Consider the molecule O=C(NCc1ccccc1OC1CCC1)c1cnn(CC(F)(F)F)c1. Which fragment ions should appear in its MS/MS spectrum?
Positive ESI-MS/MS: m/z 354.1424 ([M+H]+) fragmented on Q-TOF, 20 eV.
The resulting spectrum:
161.097 100
119.050 24
300.096 20 C13H13F3N3O2+
177.028 19 C6H4F3N2O+
133.066 17
107.050 15
354.143 11 C17H19F3N3O2+
194.054 9 C6H7F3N3O+
248.101 7
206.054 6 C7H7F3N3O+
91.055 4
Collision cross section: 182.6
